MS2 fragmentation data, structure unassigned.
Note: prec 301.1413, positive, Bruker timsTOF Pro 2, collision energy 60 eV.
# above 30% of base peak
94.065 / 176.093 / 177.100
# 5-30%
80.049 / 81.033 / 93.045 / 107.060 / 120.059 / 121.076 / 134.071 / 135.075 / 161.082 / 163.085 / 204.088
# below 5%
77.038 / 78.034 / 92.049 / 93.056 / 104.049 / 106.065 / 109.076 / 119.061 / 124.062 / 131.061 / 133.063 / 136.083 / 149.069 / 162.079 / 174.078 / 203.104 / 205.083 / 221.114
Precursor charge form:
[M+H]+
Neutral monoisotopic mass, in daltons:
300.1335
Q: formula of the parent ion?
C14H17N6O2+
Give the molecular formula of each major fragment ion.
205.083 C8H9N6O+; 204.088 C9H10N5O+; 176.093 C8H10N5+; 162.079 C7H8N5+; 161.082 C8H9N4+; 94.065 C6H8N+; 81.033 C5H5O+; 80.049 C5H6N+
Which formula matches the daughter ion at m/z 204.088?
C9H10N5O+
Product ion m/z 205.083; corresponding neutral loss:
C6H8O
Formula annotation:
C14H16N6O2
Ring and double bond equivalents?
10
Substructure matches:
amide; furan; pyrimidine
Structure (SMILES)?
C(C(=O)NCc1ccco1)c1c(C)nc2nc(N)nn2c1C
